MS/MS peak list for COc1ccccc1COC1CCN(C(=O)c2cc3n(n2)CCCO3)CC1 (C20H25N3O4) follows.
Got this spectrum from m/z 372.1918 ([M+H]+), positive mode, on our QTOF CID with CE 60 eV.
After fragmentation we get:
65.0398/2; 77.0394/2; 91.0548/100; 93.0707/4; 95.0246/3; 115.0551/3; 121.0654/9; 151.0509/44; 165.0665/3; 186.0558/2
CCS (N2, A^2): 192.0
